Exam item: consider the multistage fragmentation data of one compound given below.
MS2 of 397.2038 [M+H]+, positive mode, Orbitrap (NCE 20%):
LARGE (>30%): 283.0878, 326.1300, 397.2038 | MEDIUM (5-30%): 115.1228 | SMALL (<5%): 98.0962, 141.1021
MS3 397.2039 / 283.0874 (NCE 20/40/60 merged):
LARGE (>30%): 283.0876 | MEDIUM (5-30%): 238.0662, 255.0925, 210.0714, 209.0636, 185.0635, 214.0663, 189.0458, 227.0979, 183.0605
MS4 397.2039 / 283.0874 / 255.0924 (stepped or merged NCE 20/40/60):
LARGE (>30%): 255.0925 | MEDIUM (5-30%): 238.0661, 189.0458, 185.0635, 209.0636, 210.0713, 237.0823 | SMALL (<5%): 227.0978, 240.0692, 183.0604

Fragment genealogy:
C22H26FN4O2+, minus C6H14N2 gives C16H12FN2O2+, minus CO gives C15H12FN2O+
What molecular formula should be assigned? C22H25FN4O2
Translate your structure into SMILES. Cc1[nH]c(C=C2C(=O)Nc3ccc(F)cc32)c(C)c1C(=O)NCCN1CCCC1
Structure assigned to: Toceranib
